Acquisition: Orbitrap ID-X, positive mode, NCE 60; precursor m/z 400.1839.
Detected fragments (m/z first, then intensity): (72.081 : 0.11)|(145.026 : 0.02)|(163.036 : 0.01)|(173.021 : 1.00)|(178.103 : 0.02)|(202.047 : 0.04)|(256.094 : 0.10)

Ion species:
[M+H]+
Predicted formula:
C19H24F3N3O3
Structural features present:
amide, benzene ring, piperidine, trifluoromethyl
Propose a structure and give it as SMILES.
CC(C)N(CC(N)=O)C(=O)C1CCN(C(=O)c2ccc(C(F)(F)F)cc2)CC1
